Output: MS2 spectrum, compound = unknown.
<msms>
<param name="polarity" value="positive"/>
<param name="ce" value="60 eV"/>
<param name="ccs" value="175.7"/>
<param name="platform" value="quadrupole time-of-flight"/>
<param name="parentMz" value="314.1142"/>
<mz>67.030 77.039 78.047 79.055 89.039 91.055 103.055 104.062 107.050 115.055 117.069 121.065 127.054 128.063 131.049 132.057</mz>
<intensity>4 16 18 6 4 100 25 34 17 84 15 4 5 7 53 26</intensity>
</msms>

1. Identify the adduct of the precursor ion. [M+H]+
2. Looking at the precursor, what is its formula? C16H16N3O4+
3. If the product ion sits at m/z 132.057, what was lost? C9H10O4
4. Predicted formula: C16H15N3O4
5. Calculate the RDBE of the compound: 11
6. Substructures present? carboxylic acid; amide; methoxy; benzene ring
7. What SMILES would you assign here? COc1ccc(C2(NC(=O)c3cnc(C(=O)O)cn3)CC2)cc1
